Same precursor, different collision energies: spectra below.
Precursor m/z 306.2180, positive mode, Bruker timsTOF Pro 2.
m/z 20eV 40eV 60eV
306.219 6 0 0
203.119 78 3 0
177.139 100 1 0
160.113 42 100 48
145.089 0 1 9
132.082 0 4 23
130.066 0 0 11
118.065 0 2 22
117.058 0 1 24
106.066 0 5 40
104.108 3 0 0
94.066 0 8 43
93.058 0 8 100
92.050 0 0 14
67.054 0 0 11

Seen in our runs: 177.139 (C11H17N2+) tops the low-energy scan, 93.058 (C6H7N+) tops the high-energy scan.
State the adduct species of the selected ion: [M+H]+
What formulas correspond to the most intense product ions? 203.119 C12H15N2O+; 177.139 C11H17N2+; 160.113 C11H14N+; 132.082 C9H10N+; 130.066 C9H8N+; 118.065 C8H8N+; 117.058 C8H7N+; 106.066 C7H8N+
Best-fit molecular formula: C17H27N3O2
Annotation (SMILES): CC(C)C(CO)NC(=O)NC(c1ccccn1)C1CCCC1
